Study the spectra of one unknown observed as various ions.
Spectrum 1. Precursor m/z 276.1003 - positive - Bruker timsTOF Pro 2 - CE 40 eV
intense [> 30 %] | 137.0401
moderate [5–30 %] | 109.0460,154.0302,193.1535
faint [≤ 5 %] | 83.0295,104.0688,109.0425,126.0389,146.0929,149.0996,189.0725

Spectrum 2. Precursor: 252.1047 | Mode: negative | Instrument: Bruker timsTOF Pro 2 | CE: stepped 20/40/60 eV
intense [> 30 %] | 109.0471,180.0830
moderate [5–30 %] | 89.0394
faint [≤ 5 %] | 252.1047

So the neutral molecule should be 253.1111 from 276.1003 as [M+Na]+, 253.1120 from 252.1047 as [M-H]-.
{"formula": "C13H16FNO3", "fragments": "from the [M+Na]+ precursor, 189.0725 C12H10FO+; 137.0401 C8H6FO+; 109.0460 C7H6F+", "smiles": "CCN(CCC(=O)O)C(=O)c1cc(F)ccc1C"}
